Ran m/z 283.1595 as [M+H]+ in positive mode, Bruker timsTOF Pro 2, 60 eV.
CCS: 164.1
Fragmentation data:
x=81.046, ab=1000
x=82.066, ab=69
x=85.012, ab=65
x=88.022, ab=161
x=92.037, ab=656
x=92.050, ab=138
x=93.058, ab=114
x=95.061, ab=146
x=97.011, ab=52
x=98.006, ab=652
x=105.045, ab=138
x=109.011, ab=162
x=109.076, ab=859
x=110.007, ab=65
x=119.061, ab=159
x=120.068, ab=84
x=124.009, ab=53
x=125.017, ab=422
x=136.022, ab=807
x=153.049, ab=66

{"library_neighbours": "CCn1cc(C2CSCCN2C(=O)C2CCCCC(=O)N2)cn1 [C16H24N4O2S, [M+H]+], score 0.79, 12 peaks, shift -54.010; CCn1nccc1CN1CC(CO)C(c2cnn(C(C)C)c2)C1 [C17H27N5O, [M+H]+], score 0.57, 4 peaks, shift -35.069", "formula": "C13H22N4OS", "fragments": "136.022 C7H6NS+, 109.076 C6H9N2+, 81.046 C4H5N2+", "smiles": "N1(CC(=O)N(C)C)CCSCC1c1cnn(CC)c1", "name": "2-[3-(1-ethyl-1H-pyrazol-4-yl)thiomorpholin-4-yl]-N,N-dimethylacetamide"}
